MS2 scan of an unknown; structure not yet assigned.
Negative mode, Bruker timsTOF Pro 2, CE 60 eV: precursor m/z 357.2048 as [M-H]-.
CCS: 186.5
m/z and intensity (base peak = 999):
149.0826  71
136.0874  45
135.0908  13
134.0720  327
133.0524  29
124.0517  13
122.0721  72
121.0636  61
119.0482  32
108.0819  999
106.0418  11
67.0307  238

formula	C18H26N6O2
smiles	Cc1n[nH]c(C2CCOC2CN(C)C(=O)c2ccnn2CC2CCC2)n1
